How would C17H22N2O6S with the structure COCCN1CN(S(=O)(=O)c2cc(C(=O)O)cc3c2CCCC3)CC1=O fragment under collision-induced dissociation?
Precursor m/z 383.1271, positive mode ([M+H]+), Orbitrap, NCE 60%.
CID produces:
+++ [> 30 %]	42.034 [C2H4N+], 91.054 [C7H7+], 131.085 [C10H11+]
++ [5–30 %]	56.049 [C3H6N+], 58.065 [C3H8N+], 59.049 [C3H7O+], 88.075 [C4H10NO+], 116.062 [C9H8+], 128.062 [C10H8+], 129.070 [C10H9+], 157.065 [C11H9O+], 175.021 [C10H7OS+]
+ [≤ 5 %]	103.054 [C8H7+], 111.055 [C5H7N2O+], 115.054 [C9H7+], 117.070 [C9H9+], 145.065 [C10H9O+], 147.080 [C10H11O+]
